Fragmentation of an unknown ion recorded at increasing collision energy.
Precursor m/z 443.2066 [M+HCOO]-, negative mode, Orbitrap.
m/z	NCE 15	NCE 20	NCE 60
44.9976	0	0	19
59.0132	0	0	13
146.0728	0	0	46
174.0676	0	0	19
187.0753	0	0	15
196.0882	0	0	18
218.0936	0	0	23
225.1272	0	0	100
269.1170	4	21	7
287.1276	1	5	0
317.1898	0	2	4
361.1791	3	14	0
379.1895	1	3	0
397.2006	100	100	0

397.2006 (C24H29O5-) is most intense at low collision energy but is overtaken by 225.1272 (C16H17O-) at high collision energy.
- Assign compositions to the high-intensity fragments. 397.2006 C24H29O5-; 361.1791 C24H25O3-; 269.1170 C17H17O3-; 225.1272 C16H17O-; 218.0936 C13H14O3-; 196.0882 C14H12O-; 187.0753 C12H11O2-; 174.0676 C11H10O2-
- Suggest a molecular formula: C24H30O5
- Name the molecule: beraprost
- Connectivity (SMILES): CC#CCC(C)C(O)C=CC1C(O)CC2Oc3c(CCCC(=O)O)cccc3C21
